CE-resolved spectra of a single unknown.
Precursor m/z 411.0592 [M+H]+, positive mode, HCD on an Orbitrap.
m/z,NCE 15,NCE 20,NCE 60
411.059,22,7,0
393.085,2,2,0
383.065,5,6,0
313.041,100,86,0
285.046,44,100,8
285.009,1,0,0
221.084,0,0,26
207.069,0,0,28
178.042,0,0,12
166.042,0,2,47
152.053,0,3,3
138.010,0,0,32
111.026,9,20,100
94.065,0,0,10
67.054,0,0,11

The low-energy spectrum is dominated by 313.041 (C13H14ClN2O3S+), the high-energy spectrum by 111.026 (C6H7S+).
FORMULA	C18H19ClN2O3S2
SMILES	O=C1CN(CCc2cccs2)C2CS(=O)(=O)CC2N1c1ccc(Cl)cc1
